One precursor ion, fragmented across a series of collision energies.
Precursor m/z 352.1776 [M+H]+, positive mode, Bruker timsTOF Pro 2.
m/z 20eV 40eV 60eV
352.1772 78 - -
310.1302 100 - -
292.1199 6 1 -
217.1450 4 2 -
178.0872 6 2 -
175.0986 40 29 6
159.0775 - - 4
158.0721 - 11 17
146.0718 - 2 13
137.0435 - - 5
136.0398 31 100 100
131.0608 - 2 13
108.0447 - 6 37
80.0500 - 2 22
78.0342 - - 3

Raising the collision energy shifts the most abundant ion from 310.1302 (C16H16N5O2+) to 136.0398 (C7H6NO2+).
FRAGMENTS: 310.1302 C16H16N5O2+, 175.0986 C9H11N4+, 158.0721 C9H8N3+, 146.0718 C8H8N3+, 136.0398 C7H6NO2+, 131.0608 C8H7N2+, 108.0447 C6H6NO+, 80.0500 C5H6N+
FORMULA: C19H21N5O2
SMILES: CCCOc1nc(C)ccc1C(=O)NCc1ccnc(-n2cccn2)c1
